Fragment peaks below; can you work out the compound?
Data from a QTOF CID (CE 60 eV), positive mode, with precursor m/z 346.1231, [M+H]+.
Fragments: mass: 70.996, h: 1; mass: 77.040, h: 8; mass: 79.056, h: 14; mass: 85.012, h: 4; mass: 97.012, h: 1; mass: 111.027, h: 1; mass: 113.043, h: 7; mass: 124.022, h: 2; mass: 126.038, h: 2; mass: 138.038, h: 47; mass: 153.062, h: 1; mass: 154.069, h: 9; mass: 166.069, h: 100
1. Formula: C17H19N3O3S
2. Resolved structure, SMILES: O=C(Cc1ccc([N+](=O)[O-])cc1)NCCc1nc2c(s1)CCCC2
3. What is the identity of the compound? 2-(4-nitrophenyl)-N-[2-(4,5,6,7-tetrahydro-1,3-benzothiazol-2-yl)ethyl]acetamide
